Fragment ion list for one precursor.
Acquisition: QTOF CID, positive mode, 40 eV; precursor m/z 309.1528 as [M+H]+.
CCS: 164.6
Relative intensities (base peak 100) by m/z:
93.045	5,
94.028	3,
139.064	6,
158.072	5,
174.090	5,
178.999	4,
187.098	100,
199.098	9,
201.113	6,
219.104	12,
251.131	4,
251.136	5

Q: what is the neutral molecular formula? C15H18F2N4O. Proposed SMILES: Cc1cnn(-c2cccc(N3CCC(F)(F)C(CO)C3)n2)c1.
